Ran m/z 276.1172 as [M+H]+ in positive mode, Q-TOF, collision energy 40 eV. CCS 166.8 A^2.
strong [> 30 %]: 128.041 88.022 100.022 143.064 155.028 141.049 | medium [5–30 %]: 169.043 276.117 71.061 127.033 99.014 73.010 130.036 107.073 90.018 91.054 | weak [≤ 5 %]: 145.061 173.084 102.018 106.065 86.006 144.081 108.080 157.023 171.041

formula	C14H17N3OS
smiles	Cc1cccc(NC(=O)c2sc(N(C)C)nc2C)c1
